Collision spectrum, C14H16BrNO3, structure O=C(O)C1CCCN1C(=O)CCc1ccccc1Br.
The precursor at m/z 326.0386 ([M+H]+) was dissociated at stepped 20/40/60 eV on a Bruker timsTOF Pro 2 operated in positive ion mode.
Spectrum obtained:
ion at 70.066, 32 (C4H8N+) | ion at 77.041, 8 (C6H5+) | ion at 104.063, 100 (C8H8+) | ion at 116.071, 51 (C5H10NO2+) | ion at 168.965, 30 (C7H6Br+) | ion at 182.981, 86 (C8H8Br+) | ion at 280.034, 18 (C13H15BrNO+) | ion at 326.038, 38 (C14H17BrNO3+)
Collision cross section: 160.0
